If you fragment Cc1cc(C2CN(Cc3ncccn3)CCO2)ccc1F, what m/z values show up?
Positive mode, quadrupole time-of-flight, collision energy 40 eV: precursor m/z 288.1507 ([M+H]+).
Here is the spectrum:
Intense (> 30 %): 94.0534; 119.0609 [C7H7N2+]; 136.0875 [C7H10N3+]; 164.0876 [C10H11FN+] | Moderate (5–30 %): 81.0457; 92.0505; 93.0455; 107.0610; 109.0766; 120.0586; 137.0813; 149.0642 [C9H8FN+]; 151.0796 [C9H10FN+]; 162.0722 [C10H9FN+]; 195.1056 [C11H14FNO+]
CCS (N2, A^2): 171.0
